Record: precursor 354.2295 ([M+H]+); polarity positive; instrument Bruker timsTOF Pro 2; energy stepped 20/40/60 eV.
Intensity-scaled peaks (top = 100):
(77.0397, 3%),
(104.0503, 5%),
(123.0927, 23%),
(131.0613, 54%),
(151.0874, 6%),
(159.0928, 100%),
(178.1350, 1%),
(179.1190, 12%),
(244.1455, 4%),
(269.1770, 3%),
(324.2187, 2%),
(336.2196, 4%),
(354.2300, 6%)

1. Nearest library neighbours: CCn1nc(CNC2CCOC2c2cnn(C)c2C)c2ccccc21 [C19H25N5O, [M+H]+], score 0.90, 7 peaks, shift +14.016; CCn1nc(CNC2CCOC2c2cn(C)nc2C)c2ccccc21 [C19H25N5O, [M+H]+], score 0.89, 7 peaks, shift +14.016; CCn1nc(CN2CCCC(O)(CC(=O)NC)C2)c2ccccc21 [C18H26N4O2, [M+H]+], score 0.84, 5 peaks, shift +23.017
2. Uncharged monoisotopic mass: 353.2216
3. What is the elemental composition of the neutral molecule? C20H27N5O
4. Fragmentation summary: 179.1190 C10H15N2O+; 159.0928 C10H11N2+; 151.0874 C8H11N2O+; 131.0613 C8H7N2+; 123.0927 C7H11N2+
5. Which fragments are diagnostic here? 77.0397 = phenyl
6. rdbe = 10
7. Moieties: secondary amine; benzene ring; pyrazole
8. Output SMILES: CCn1nc(CNC2CCOC2c2c(C)nn(C)c2C)c2ccccc21
9. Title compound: (2R,3S)-N-[(1-ethyl-1H-indazol-3-yl)methyl]-2-(1,3,5-trimethyl-1H-pyrazol-4-yl)oxolan-3-amine
